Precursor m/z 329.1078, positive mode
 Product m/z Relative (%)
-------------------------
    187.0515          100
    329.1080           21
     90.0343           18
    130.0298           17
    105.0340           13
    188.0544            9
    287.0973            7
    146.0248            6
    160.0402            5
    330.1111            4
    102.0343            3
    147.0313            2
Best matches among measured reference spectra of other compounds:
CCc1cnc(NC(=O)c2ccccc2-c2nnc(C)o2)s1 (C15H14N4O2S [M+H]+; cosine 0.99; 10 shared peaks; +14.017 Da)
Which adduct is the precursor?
[M+H]+
Q: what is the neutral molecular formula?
C16H16N4O2S
2D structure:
c1(C(=O)Nc2ncc(CCC)s2)ccccc1-c1nnc(C)o1
MS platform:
Bruker timsTOF Pro 2
Which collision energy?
stepped 20/40/60 eV
CCS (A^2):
175.5
